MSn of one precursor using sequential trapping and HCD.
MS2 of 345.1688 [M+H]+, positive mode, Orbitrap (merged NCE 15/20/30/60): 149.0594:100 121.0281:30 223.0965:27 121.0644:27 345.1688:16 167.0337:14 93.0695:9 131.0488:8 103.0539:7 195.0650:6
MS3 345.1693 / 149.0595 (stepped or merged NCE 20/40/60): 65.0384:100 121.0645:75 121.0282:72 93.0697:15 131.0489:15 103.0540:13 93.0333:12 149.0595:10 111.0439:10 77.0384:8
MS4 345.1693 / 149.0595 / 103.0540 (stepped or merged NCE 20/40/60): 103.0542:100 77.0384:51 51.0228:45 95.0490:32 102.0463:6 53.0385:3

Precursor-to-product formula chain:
C20H25O5+, minus C11H16O3 gives C9H9O2+, minus CH2O2 gives C8H7+
formula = C20H24O5
smiles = CCOc1cc(C(=O)c2ccccc2OCC)c(OCC)cc1OC
